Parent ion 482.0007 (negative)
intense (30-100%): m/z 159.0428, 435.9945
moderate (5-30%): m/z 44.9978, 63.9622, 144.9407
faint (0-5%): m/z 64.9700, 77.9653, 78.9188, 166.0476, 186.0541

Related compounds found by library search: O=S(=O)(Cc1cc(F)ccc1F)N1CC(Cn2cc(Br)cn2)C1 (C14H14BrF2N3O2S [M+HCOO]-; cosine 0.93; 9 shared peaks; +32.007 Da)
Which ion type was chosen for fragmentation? [M+HCOO]-
Identify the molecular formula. C15H15BrF3N3O2S
Can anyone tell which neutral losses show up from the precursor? CH2O2 (formic acid from the adduct) to 435.9945
Which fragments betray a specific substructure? 78.9188 = bromide
Annotated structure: O=S(=O)(Cc1ccc(C(F)(F)F)cc1)N1CC(Cn2cc(Br)cn2)C1
MS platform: Orbitrap ID-X
Energy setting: merged NCE 15/20/60
